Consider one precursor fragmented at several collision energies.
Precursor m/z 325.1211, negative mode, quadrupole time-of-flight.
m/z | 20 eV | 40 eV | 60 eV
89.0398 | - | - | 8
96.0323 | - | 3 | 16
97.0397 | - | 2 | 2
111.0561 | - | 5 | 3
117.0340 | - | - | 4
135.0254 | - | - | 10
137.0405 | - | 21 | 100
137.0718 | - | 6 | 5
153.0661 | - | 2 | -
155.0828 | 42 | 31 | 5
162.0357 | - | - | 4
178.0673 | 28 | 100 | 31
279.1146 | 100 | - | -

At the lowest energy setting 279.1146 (C14H16FN2O3-) is the base peak; at the highest, 137.0405 (C8H6FO-) is.
ADDUCT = [M+HCOO]-
FRAGMENTS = 279.1146 C14H16FN2O3-, 178.0673 C10H9FNO-, 137.0405 C8H6FO-
FORMULA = C14H17FN2O3
SMILES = CC(O)CNC(=O)NC(C)c1cc2cccc(F)c2o1
